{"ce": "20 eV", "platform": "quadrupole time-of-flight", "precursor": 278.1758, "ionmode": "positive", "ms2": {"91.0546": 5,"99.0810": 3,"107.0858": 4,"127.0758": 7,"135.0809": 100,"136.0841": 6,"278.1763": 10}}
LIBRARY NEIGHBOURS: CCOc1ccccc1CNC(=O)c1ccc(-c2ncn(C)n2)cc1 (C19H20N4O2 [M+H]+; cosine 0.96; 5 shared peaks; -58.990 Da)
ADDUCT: [M+H]+
CANDIDATE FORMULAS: C13H24FNO4 (-1.5 ppm), C16H23NO3 (+2.6 ppm), C10H24N5O2P (+6.4 ppm), C9H20FN7O2 (+8.2 ppm); 9 CHNOPSFCl formulas within 10 ppm
FORMULA: C16H23NO3
PRECURSOR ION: C16H24NO3+
FRAGMENTS: 135.0809 C9H11O+; 127.0758 C7H11O2+; 107.0858 C8H11+; 91.0546 C7H7+
SMILES: c1(CNC(=O)C2CCCOC2C)ccccc1OCC
NAME: N-[(2-ethoxyphenyl)methyl]-2-methyloxane-3-carboxamide
